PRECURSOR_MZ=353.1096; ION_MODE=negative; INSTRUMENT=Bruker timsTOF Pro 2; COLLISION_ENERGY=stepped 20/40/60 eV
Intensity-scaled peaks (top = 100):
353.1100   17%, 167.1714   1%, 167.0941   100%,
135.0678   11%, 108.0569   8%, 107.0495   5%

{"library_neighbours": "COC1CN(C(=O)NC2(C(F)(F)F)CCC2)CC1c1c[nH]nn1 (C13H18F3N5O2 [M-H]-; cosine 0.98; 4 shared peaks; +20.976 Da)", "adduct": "[M-H]-", "formula": "C15H19FN4O3S", "fragments": "167.0941 C7H11N4O-, 135.0678 C6H7N4-, 108.0569 C5H6N3-", "smiles": "COC1CN(S(=O)(=O)Cc2ccc(C)cc2F)CC1c1c[nH]nn1"}
